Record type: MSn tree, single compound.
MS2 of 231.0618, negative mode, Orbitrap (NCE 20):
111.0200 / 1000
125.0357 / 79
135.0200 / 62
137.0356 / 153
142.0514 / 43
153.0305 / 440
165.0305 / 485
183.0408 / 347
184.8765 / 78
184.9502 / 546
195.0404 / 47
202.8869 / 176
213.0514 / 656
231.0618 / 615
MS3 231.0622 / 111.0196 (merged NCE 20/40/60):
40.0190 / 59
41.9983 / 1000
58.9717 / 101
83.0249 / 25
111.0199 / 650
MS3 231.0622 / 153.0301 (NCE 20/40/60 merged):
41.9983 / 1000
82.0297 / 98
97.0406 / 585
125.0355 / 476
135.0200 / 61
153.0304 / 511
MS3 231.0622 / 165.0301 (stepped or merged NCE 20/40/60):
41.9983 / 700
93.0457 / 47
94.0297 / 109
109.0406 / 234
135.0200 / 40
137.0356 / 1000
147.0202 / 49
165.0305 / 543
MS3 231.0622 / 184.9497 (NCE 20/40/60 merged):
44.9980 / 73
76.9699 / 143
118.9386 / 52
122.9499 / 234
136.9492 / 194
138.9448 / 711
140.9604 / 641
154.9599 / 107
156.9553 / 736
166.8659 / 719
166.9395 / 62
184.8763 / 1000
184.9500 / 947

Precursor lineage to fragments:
C8H11N2O6-, minus C4H8O4 gives C4H3N2O2-
C8H11N2O6-, minus C2H6O3 gives C6H5N2O3-
C8H11N2O6-, minus CH6O3 gives C7H5N2O3-
Determine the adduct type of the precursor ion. [M-H]-. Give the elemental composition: C8H12N2O6. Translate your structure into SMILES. O=C1NC2C(O)C(O)C(O)C(CO)N2C1=O. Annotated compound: kifunensine. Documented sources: Kitasatospora kifunensis.
